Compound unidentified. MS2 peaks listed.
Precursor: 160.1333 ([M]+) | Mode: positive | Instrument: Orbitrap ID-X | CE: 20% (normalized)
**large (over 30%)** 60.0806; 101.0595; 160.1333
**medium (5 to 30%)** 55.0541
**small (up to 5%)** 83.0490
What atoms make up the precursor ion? C8H18NO2+
Major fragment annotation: 101.0595 C5H9O2+; 60.0806 C3H10N+; 55.0541 C4H7+
What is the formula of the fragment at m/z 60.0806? C3H10N+
Neutral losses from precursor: C3H9N (trimethylamine) to 101.0595
Is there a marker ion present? 60.0806 = protonated trimethylamine
Neutral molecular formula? C8H18NO2+
Which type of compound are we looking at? Lipids and lipid-like molecules / Fatty Acyls
Please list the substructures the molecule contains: carboxylic acid; quaternary ammonium
Deduced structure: C[N+](C)(C)CCCCC(=O)O
Any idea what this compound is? delta-Valerobetaine
